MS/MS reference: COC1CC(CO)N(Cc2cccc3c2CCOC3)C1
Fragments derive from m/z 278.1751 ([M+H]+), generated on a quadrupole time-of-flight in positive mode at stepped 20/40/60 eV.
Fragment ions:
{{91.055, 36} (C7H7+); {98.061, 3} (C5H8NO+); {115.055, 56} (C9H7+); {117.070, 100} (C9H9+); {119.085, 3} (C9H11+); {130.087, 10} (C6H12NO2+); {147.081, 56} (C10H11O+); {278.176, 71} (C16H24NO3+)}
